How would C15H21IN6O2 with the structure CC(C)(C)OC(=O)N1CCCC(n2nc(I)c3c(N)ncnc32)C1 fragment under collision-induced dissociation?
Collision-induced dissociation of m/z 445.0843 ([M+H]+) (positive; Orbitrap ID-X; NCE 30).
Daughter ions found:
masses = [445.084,389.022,345.031,274.052,273.043,261.958,128.070,84.081];
heights = [12,100,68,9,4,56,15,34];
